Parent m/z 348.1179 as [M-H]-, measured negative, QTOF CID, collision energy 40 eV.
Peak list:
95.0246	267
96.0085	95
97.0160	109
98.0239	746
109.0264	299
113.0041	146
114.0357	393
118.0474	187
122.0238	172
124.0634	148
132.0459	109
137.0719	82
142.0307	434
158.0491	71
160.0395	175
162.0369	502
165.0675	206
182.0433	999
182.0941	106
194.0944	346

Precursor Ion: C14H17F3N3O4-
Formula: C14H18F3N3O4
Rdbe: 6
Groups: carboxylic acid; amide; pyrrolidine; trifluoromethyl
Smiles: FC(F)(F)C1CN(C(=O)CCc2nc(C(C)C)no2)CC1C(=O)O
